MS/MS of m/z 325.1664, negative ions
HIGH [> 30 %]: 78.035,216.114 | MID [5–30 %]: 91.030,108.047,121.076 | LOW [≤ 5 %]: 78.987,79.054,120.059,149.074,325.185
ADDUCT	[M-H]-
FORMULA	C18H22N4O2
SMILES	O=C(c1[nH]nc2c1CCCC2)N1CCC(OCc2ccncc2)C1
NAME	3-{3-[(pyridin-4-yl)methoxy]pyrrolidine-1-carbonyl}-4,5,6,7-tetrahydro-2H-indazole
INSTRUMENT	Bruker timsTOF Pro 2
COLLISION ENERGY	40 eV
CCS	182.1
